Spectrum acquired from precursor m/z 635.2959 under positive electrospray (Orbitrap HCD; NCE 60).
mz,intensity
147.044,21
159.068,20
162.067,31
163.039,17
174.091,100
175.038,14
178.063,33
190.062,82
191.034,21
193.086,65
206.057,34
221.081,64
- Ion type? [M+H]+
- Molecular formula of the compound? C35H42N2O9
- Biosynthetic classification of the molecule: Alkaloids; Tryptophan alkaloids
- Compound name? rescinnamine
- Structure, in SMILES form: COC(=O)C1C2CC3c4[nH]c5cc(OC)ccc5c4CCN3CC2CC(OC(=O)C=Cc2cc(OC)c(OC)c(OC)c2)C1OC
